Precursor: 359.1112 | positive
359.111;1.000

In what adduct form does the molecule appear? [M+Na]+
Possible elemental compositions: C18H24O2S2 (+0.6 ppm), C18H16N4O3 (-0.8 ppm), C9H22ClFN4O6 (+2.3 ppm), C11H22ClN6O2P (-3.2 ppm), C15H17FN4O4 (-4.2 ppm); 34 CHNOPSFCl formulas within 5 ppm
Neutral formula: C18H16N4O3
What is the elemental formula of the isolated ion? C18H16N4NaO3+
Instrument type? Orbitrap ID-X
CE: NCE 20/45/60 merged
